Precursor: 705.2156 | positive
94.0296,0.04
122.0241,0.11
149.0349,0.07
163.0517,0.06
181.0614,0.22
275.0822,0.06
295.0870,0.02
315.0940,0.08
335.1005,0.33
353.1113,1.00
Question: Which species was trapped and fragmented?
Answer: [2M+H]+
Question: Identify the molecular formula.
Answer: C17H15F3N2O3
Question: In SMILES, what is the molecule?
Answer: O=C(c1cccc(=O)[nH]1)N1CC(O)CC1c1ccccc1C(F)(F)F
Question: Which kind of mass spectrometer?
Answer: Bruker timsTOF Pro 2
Question: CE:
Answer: stepped 20/40/60 eV
Question: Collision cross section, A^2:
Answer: 239.5
